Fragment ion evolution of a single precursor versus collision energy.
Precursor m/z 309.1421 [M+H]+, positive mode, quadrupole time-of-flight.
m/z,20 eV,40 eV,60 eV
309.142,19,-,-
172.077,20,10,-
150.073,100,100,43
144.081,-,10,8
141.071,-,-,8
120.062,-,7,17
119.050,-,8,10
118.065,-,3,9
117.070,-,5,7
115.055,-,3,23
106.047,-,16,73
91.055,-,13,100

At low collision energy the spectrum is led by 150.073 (C6H10F2NO+); at high energy, 91.055 (C4H8FO+) takes over.
Fragments: 150.073 C6H10F2NO+; 120.062 C5H8F2N+; 115.055 C6H8FO+; 106.047 C4H6F2N+; 91.055 C4H8FO+
Formula: C16H18F2N2O2
Smiles: Cc1ccc(-c2cc(CN3CCOCC(F)(F)C3)on2)cc1
